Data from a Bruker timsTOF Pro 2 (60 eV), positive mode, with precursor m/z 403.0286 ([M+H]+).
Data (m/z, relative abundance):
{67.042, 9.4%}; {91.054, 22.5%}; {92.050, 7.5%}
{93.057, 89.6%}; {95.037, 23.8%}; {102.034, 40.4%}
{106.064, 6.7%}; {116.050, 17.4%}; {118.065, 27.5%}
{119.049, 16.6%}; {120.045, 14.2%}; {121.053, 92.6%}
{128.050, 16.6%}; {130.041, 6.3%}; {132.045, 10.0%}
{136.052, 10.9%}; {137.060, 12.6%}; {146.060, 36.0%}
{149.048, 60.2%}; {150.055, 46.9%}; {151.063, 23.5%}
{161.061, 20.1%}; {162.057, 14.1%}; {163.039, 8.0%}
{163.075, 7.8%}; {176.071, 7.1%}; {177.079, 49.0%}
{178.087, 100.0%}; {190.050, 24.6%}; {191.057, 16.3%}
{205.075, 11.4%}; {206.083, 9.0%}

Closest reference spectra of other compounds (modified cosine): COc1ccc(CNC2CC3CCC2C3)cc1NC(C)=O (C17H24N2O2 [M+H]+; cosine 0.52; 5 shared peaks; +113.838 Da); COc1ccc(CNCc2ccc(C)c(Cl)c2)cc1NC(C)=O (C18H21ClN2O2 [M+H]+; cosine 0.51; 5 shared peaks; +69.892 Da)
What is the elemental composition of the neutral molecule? C18H15BrN2O4
Assign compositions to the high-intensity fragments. 178.087 C10H12NO2+; 149.048 C8H7NO2+; 121.053 C7H7NO+
Connectivity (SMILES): CC(Oc1ccc(C#N)cc1)C(=O)Nc1cc2c(cc1Br)OCCO2
